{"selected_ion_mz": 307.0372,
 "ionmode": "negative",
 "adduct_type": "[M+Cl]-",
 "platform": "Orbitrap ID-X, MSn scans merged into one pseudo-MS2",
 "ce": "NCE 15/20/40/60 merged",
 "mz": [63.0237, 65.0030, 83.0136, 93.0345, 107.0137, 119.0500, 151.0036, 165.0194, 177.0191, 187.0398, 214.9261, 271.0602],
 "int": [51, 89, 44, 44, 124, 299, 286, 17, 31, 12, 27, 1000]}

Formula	C15H12O5
Groups	ketone, phenol, benzene ring
Smiles	O=C1CC(c2ccc(O)cc2)Oc2cc(O)cc(O)c21
Name	naringenin
Reported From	Solanum lycopersicum, Prunus persica and 170 more
